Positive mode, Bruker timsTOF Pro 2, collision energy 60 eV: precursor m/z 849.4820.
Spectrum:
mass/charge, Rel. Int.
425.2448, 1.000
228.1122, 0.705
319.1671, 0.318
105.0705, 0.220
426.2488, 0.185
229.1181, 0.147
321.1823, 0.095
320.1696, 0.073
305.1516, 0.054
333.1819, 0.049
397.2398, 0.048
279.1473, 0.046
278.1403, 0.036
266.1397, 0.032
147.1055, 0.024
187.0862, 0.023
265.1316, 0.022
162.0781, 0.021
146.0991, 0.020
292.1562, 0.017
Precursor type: [2M+H]+. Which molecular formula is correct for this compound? C26H28N6. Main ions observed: 425.2448 C26H29N6+; 333.1819 C19H21N6+; 321.1823 C18H21N6+; 319.1671 C18H19N6+; 305.1516 C17H17N6+; 279.1473 C16H17N5+; 228.1122 C11H12N6+; 105.0705 C8H9+. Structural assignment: Cc1ccccc1Cn1c(-c2ccccn2)nnc1N1CCN(Cc2ccccc2)CC1.
